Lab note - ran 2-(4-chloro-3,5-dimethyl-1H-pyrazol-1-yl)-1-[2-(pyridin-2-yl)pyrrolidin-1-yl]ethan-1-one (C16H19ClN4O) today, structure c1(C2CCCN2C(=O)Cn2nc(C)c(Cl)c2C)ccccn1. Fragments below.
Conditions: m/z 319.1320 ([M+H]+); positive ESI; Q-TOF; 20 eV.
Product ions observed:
DOMINANT (> 30 %): 189.103 [C11H13N2O+]; 319.132 [C16H20ClN4O+]. INTERMEDIATE (5–30 %): 149.108 [C9H13N2+]; 171.032 [C7H8ClN2O+]. MINOR (≤ 5 %): 132.081 [C9H10N+]; 143.037 [C6H8ClN2+].
